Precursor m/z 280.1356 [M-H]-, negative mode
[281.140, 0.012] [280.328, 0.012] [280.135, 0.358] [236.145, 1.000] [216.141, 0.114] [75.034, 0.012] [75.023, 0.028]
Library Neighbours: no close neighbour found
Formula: C15H20FNO3
Smiles: O=C(O)c1ccc(CN(CC)CC2CCOC2)c(F)c1
Name: 4-({ethyl[(oxolan-3-yl)methyl]amino}methyl)-3-fluorobenzoic acid
Instrument: Bruker timsTOF Pro 2
Collision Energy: 20/40/60 eV combined
Ccs: 186.8
